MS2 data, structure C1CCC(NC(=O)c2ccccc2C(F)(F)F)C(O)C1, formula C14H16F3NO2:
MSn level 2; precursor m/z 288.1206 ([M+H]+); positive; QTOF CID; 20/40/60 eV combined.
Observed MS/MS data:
95.0299 4;
130.0297 5;
145.0269 68 C7H4F3+;
170.0425 6;
173.0218 100 C8H4F3O+;
190.0488 5 C8H7F3NO+;
270.1105 29 C14H15F3NO+;
288.1211 6 C14H17F3NO2+
